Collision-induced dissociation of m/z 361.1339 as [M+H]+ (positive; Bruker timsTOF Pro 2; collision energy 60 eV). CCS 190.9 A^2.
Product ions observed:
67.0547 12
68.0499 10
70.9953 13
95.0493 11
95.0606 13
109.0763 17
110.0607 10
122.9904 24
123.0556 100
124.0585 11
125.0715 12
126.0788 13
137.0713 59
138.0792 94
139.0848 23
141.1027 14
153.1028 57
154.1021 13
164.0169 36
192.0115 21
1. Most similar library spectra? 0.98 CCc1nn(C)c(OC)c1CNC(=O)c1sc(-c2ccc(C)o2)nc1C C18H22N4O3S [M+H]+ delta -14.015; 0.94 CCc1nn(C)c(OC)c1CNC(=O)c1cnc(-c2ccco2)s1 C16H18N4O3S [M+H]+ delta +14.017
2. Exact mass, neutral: 360.1256
3. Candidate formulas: C12H24O12 (-0.4 ppm), C10H26ClN6O2PS (+0.6 ppm), C17H20N4O3S (+2.8 ppm), C12H21ClN8OS (+5.2 ppm), C14H21F5N2OS (-7.9 ppm); 98 CHNOPSFCl formulas within 10 ppm
4. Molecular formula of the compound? C17H20N4O3S
5. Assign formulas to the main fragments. 192.0115 C9H6NO2S+; 164.0169 C8H6NOS+; 153.1028 C8H13N2O+; 141.1027 C7H13N2O+; 138.0792 C7H10N2O+; 137.0713 C7H9N2O+; 123.0556 C6H7N2O+; 109.0763 C6H9N2+
6. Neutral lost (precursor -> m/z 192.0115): C8H15N3O
7. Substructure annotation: amide, methoxy, furan, pyrazole, thiazole
8. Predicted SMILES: CCc1nn(C)c(OC)c1CNC(=O)c1nc(-c2ccco2)sc1C
